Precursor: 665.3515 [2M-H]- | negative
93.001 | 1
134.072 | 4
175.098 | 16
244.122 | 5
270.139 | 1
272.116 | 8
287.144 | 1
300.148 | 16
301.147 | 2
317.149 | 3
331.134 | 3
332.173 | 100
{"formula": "C16H23N5O3", "fragments": "332.173 C16H22N5O3-; 300.148 C15H18N5O2-; 272.116 C13H14N5O2-; 244.122 C12H14N5O-; 134.072 C7H8N3-", "groups": "amide; methoxy; pyrazole", "smiles": "COC1CCOCC1NC(=O)c1cc(-c2c(C)nn(C)c2C)n[nH]1", "instrument": "Bruker timsTOF Pro 2", "collision_energy": "60 eV", "ccs": "257.4"}
